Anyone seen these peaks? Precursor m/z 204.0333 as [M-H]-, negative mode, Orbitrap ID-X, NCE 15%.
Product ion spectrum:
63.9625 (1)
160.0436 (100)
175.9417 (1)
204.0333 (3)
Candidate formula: C7H11NO4S. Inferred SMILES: O=C(O)C1C2CCCN(C2)S1(=O)=O.
